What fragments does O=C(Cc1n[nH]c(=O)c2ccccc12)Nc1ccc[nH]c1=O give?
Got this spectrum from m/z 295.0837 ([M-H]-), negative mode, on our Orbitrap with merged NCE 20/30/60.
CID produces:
41.998 Th, 4 CNO-
65.998 Th, 4
101.039 Th, 4
102.035 Th, 2
109.041 Th, 93 C5H5N2O-
135.020 Th, 14 C6H3N2O2-
159.056 Th, 5 C9H7N2O-
185.035 Th, 100 C10H5N2O2-
295.083 Th, 11 C15H11N4O3-
